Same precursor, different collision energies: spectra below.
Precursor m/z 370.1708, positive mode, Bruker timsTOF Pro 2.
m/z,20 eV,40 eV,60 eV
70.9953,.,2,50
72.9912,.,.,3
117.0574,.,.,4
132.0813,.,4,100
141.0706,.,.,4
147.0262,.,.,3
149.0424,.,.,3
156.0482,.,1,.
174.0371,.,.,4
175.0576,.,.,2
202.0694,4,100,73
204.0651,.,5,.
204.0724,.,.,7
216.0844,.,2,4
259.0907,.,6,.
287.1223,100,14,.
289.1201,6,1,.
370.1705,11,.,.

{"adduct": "[M+H]+", "fragments": "287.1223 C16H19N2OS+, 202.0694 C12H12NS+", "formula": "C19H23N5OS", "smiles": "CCc1ccc(-c2nc(CN3CCOCC3c3ncnn3C)cs2)cc1"}
